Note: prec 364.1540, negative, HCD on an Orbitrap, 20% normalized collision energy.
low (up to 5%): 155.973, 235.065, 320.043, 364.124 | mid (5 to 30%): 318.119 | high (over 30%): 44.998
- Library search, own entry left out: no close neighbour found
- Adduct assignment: [M+Cl]-
- Neutral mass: 329.1852
- So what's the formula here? C17H23N5O2
- Output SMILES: COc1ccc(-c2cn(CC(=O)NC3CCCCCC3)nn2)cn1
